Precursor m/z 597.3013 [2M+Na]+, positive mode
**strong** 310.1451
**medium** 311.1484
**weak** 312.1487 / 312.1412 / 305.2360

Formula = C14H25NO3S
Instrument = Bruker timsTOF Pro 2
Collision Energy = 20 eV
Ccs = 250.1
